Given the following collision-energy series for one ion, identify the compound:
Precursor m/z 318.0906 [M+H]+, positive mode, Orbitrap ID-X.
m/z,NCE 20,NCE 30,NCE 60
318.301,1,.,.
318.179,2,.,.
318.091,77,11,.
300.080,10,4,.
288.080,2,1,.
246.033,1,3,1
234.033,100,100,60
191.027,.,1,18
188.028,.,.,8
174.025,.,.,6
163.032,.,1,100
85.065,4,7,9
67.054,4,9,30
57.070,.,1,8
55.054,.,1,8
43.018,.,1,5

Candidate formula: C15H15N3O3S. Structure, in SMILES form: Cn1c(=O)n(CC2CCCO2)c(=O)c2c3cccnc3sc21.
